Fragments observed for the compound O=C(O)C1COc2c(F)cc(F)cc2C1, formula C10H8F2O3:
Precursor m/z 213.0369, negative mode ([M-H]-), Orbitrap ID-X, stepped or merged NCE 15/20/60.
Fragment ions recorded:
Dominant, above 30% of base peak: 169.0462
Intermediate, 5-30%: 101.0391 / 119.0496
Minor, below 5%: 142.0228 / 147.0445 / 148.0323 / 213.0368
